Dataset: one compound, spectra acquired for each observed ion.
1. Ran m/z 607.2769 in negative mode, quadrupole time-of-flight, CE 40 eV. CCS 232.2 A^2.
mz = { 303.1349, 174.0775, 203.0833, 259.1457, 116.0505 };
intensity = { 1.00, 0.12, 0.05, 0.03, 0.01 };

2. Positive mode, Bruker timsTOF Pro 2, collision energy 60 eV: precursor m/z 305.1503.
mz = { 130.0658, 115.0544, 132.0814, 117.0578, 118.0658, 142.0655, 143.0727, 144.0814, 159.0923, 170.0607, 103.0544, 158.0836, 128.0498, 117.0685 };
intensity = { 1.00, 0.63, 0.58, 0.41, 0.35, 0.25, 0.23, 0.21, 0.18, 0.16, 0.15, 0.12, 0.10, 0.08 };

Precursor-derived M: 304.1421 from 607.2769 as [2M-H]-, 304.1430 from 305.1503 as [M+H]+.
Molecular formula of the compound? C16H20N2O4. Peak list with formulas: from the [M+H]+ precursor, 132.0814 C9H10N+, 130.0658 C9H8N+, 118.0658 C8H8N+, 117.0578 C8H7N+, 115.0544 C9H7+. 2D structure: CC(C)OCC(=O)NC(Cc1c[nH]c2ccccc12)C(=O)O.
